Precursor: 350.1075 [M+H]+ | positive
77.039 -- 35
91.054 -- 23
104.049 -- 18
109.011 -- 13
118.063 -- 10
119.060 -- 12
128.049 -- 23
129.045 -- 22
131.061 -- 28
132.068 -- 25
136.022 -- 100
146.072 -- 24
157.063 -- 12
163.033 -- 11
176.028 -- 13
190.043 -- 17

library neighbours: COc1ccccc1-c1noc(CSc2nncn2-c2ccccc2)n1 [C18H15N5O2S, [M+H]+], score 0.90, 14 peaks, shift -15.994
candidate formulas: C18H15N5OS (+1.4 ppm), C10H25ClN3O4PS (+3.0 ppm), C15H11N9O2 (-9.6 ppm); 84 CHNOPSFCl formulas within 10 ppm
formula: C18H15N5OS
fragments: 132.068 C8H8N2+; 131.061 C8H7N2+; 77.039 C6H5+
groups: thioether; benzene ring
smiles: Cc1ccc(-c2noc(CSc3nncn3-c3ccccc3)n2)cc1
instrument: Bruker timsTOF Pro 2
collision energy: 60 eV
ccs: 184.5
